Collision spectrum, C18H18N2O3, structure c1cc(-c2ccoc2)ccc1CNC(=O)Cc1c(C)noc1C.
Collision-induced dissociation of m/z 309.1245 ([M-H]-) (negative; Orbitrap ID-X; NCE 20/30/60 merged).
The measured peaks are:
{"ions": [[41.0028, 8], [69.0339, 94], [110.0605, 20], [133.0401, 11], [170.0603, 21], [198.0548, 14], [309.1232, 100]]}
